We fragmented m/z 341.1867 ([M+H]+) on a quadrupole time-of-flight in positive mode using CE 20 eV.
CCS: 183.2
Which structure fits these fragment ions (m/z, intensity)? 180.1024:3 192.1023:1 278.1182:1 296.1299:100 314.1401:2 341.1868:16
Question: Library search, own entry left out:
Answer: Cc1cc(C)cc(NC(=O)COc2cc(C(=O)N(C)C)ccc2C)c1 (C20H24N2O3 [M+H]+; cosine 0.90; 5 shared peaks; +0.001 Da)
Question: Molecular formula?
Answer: C20H24N2O3
Question: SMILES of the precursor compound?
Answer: Cc1ccc(NC(=O)COc2cc(C(=O)N(C)C)ccc2C)cc1C
